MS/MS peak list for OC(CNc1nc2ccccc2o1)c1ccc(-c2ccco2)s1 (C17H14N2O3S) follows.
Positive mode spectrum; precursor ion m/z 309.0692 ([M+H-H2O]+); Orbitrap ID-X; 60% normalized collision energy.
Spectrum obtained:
High (>30%) | 147.026, 176.029, 115.054, 216.035
Mid (5-30%) | 175.021, 103.054, 187.032, 123.026
